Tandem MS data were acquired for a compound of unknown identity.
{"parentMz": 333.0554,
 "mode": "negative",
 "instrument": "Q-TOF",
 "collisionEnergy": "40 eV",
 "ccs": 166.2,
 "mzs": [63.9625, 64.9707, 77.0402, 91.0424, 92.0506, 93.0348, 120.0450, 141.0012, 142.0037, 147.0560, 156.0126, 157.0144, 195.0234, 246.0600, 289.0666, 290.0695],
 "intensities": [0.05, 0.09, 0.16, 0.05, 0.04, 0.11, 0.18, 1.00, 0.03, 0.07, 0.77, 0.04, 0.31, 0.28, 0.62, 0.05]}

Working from [M-H]-: M = 333.0554 + 1.0073 = 334.0627 Da.
Against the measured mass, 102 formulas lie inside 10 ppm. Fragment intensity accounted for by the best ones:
C15H14N2O5S +1.0 ppm, 99%
C13H16F2N2O2S2 +1.6 ppm, 99%
C12H15FN2O6S -2.4 ppm, 99%
C10H15ClN6O3S +3.6 ppm, 99%
Coverage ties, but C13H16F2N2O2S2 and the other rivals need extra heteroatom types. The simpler C15H14N2O5S is right (+1.0 ppm; RDBE 10).
So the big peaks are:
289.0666 C14H13N2O3S-, loss of carbon dioxide (CO2)
246.0600 C13H12NO2S-, loss of C2HNO3
195.0234 C8H7N2O2S-, loss of C7H6O3
156.0126 C6H6NO2S-, loss of C9H7NO3
141.0012 C6H5O2S-, loss of C9H8N2O3
120.0450 C7H6NO-, loss of C8H7NO4S
93.0348 C6H5O-, loss of C9H8N2O4S
77.0402 C6H5-, loss of C9H8N2O5S
64.9707 HO2S-, loss of C15H12N2O3
Hit: 4-{[(3-carbamoylphenyl)methyl]sulfamoyl}benzoic acid, C15H14N2O5S, NC(=O)c1cccc(CNS(=O)(=O)c2ccc(C(=O)O)cc2)c1
Isomers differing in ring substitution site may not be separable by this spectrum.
